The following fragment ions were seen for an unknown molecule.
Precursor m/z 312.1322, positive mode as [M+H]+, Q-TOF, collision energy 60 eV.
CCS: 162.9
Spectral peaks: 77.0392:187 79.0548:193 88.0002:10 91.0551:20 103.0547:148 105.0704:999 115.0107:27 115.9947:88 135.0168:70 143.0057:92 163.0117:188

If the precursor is [M+H]+, then M = 312.1322 - 1.0073 = 311.1249 Da.
How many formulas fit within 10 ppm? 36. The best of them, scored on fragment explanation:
C17H20ClF2N -1.0 ppm, 92%
C15H16F3N3O +1.2 ppm, 100%
C11H18N7O2P -3.3 ppm, 94%
C12H17N5O5 +6.3 ppm, 90%
C8H19FN7O3P -7.0 ppm, 93%
Looks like C15H16F3N3O is the answer: fragments fit, +1.2 ppm, RDBE 8.
Main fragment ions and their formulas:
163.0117 C5H2F3N2O+, loss of C10H15N
143.0057 C5HF2N2O+, loss of C10H16FN
135.0168 C4H2F3N2+, loss of C11H15NO
105.0704 C8H9+, loss of C7H8F3N3O
103.0547 C8H7+, loss of C7H10F3N3O
Interpreted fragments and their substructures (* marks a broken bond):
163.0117 *C(=O)c1nc[nH]c1C(F)(F)F
135.0168 *c1nc[nH]c1C(F)(F)F
105.0704 *Cc1ccccc1C
103.0547 *Cc1ccccc1C
The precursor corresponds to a C15H16F3N3O species with structure Cc1ccccc1CC(C)NC(=O)c1nc[nH]c1C(F)(F)F.
